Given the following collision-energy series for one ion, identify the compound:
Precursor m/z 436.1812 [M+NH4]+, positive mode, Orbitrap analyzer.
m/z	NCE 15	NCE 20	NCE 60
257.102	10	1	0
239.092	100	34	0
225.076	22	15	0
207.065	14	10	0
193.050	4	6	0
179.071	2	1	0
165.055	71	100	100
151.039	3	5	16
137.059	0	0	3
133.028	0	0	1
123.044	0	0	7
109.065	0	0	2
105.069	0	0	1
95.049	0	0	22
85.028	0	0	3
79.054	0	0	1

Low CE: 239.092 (C12H15O5+) most intense. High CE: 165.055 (C9H9O3+) most intense.
So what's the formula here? C18H26O11. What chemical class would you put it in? Terpene glycosides. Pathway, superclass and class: Terpenoids > Monoterpenoids. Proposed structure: CC=C1C(OC2OC(CO)C(O)C(O)C2O)OC=C(C(=O)OC)C1CC(=O)OC. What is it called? oleoside dimethyl ester. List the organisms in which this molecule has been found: Fraxinus excelsior, Ligustrum lucidum, Olea europaea and 5 more.
